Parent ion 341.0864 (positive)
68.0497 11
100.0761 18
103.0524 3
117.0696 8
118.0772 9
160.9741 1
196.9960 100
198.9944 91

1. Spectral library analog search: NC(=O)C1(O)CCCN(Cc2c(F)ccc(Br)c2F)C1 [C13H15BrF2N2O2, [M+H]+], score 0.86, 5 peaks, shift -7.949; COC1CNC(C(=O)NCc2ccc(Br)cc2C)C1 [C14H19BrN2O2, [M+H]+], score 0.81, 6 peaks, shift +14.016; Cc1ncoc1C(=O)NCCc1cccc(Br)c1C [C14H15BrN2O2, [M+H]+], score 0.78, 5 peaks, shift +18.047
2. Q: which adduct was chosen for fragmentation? [M+H]+
3. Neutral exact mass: 340.0786
4. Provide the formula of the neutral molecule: C15H21BrN2O2
5. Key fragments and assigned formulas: 196.9960 C9H10Br+; 118.0772 C9H10+; 117.0696 C9H9+; 100.0761 C5H10NO+; 68.0497 C4H6N+
6. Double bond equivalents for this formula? 6
7. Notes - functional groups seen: amide, methoxy, secondary amine, benzene ring, pyrrolidine, aryl bromide
8. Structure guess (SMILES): COC1CNC(C(=O)NCc2c(C)cc(Br)cc2C)C1
9. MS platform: Bruker timsTOF Pro 2
10. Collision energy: 40 eV
11. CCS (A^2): 177.3
